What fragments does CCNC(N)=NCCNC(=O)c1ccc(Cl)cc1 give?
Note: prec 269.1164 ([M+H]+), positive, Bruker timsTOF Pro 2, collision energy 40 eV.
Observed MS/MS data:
big peaks | 182.0376, 138.9952
mid-size peaks | 111.0004
